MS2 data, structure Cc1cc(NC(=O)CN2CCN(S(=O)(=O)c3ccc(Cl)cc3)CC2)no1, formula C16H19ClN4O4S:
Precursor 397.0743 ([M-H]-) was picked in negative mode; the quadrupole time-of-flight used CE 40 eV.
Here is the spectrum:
ProductMz | Intensity
:-: | :-:
174.9630 | 100
97.0410 | 64
82.0297 | 40
189.9735 | 34
111.0004 | 25
273.0469 | 20
299.0222 | 8
180.0779 | 5
299.0341 | 3
299.0290 | 3
96.0336 | 3
Ion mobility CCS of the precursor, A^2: 184.7
